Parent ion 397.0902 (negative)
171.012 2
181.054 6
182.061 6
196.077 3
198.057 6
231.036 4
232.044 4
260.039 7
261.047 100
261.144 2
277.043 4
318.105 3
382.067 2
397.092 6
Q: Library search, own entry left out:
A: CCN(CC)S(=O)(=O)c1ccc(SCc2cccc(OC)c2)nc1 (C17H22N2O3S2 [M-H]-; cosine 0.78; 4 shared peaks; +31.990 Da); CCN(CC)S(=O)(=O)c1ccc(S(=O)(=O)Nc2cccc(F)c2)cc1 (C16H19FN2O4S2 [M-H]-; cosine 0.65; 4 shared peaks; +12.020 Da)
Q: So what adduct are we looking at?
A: [M-H]-
Q: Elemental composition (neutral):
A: C17H22N2O5S2
Q: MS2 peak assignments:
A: 260.039 C13H10NO3S-, 232.044 C12H10NO2S-
Q: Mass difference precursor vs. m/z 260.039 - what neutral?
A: C4H11NO2S
Q: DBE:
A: 8
Q: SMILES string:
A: CCN(CC)S(=O)(=O)c1ccc(NS(=O)(=O)c2ccc(OC)cc2)cc1
Q: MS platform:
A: Bruker timsTOF Pro 2
Q: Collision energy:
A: 40 eV
Q: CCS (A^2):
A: 194.3
